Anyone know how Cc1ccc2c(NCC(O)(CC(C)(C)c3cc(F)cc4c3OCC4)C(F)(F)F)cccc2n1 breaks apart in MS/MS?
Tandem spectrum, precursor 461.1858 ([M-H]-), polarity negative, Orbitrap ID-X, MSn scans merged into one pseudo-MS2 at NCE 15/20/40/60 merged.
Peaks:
above 30% of base peak | 391.1812 [C22H23F4N2-]
5-30% | 137.0405 [C8H6FO-], 142.0659 [C10H8N-], 213.1027 [C13H13N2O-], 219.0820
below 5% | 171.0926 [C11H11N2-], 177.0717 [C11H10FO-], 371.1749
